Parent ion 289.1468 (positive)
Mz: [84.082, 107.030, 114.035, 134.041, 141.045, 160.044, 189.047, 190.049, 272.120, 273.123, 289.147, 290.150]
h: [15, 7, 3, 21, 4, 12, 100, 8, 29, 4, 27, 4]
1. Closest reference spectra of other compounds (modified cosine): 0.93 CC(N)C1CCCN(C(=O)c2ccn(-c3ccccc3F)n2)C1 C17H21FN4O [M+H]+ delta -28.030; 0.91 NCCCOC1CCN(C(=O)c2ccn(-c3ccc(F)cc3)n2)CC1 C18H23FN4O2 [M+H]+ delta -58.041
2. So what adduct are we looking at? [M+H]+
3. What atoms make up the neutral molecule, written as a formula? C15H17FN4O
4. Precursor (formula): C15H18FN4O+
5. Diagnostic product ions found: 84.082 = tetrahydropyridinium (piperidine type)
6. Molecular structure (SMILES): O=C(c1ccn(-c2cccc(F)c2)n1)N1CCCC(N)C1
7. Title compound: 1-[1-(3-fluorophenyl)-1H-pyrazole-3-carbonyl]piperidin-3-amine
8. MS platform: Bruker timsTOF Pro 2
9. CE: stepped 20/40/60 eV
10. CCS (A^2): 171.6
